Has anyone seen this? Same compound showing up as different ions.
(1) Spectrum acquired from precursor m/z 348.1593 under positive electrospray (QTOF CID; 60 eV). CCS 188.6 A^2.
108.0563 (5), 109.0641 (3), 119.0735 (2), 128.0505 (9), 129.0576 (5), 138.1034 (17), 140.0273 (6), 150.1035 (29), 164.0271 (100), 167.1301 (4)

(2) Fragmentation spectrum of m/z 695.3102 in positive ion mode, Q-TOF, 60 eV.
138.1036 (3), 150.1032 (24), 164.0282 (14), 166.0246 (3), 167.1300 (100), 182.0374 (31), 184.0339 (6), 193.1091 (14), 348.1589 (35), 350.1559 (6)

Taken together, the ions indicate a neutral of 347.1520 from 348.1593 as [M+H]+; 347.1515 from 695.3102 as [2M+H]+.
FORMULA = C17H22ClN5O
FRAGMENTS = from the [M+H]+ precursor, 164.0271 C9H7ClN+; 140.0273 C7H7ClN+; 138.1034 C7H12N3+; 129.0576 C9H7N+; 128.0505 C9H6N+
NAME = 5-chloro-2-(ethylamino)-N-(2-{5H,6H,7H,8H-[1,2,4]triazolo[4,3-a]pyridin-3-yl}ethyl)benzamide
SMILES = CCNc1ccc(Cl)cc1C(=O)NCCc1nnc2n1CCCC2
